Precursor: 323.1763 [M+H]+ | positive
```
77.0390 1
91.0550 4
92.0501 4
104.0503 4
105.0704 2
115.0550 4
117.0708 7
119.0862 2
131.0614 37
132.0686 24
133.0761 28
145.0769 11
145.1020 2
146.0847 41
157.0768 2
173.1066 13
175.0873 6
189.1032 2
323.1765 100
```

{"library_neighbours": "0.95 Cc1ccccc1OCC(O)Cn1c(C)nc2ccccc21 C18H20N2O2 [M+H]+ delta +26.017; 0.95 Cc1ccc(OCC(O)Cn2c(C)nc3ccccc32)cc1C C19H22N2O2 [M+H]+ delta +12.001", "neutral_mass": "322.1681", "formula": "C20H22N2O2", "fragments": "146.0847 C9H10N2+, 133.0761 C8H9N2+, 131.0614 C8H7N2+", "diagnostic_ions": "91.0550 = benzyl/tropylium", "smiles": "Cc1nc2ccccc2n1CC(O)COc1ccc2c(c1)CCC2", "instrument": "Bruker timsTOF Pro 2", "collision_energy": "20/40/60 eV combined", "ccs": "182.2"}
